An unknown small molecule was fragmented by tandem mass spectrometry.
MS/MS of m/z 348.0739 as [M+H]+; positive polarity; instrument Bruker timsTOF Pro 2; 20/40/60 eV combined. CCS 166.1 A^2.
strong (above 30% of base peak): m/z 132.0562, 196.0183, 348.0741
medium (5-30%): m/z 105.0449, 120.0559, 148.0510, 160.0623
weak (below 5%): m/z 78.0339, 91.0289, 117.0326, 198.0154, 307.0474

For [M+H]+ the neutral molecule weighs 348.0739 - 1.0073 = 347.0666.
Formula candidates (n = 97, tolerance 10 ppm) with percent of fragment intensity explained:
C10H6F5N9 0.0 ppm, 100%
C12H12F3N5O2S +0.7 ppm, 98%
C17H9N5O4 +3.4 ppm, 100%
On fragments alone C12H12F3N5O2S and C10H6F5N9 are a draw. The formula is C12H12F3N5O2S (+0.7 ppm, RDBE 8).
Peak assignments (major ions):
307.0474 C10H10F3N4O2S+, loss of C2H3N
196.0183 C7H6N3O2S+, loss of C5H7F3N2
120.0559 C6H6N3+, loss of C6H7F3N2O2S
Each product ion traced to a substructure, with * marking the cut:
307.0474 *CN(CC(F)(F)F)S(=O)(=O)c1cnc2c(cnn2C)c1
196.0183 *S(=O)(=O)c1cnc2c(cnn2C)c1
120.0559 *c1cnc2c(cnn2*)c1
Match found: C12H12F3N5O2S / Cn1ncc2cc(S(=O)(=O)N(CCC#N)CC(F)(F)F)cnc21
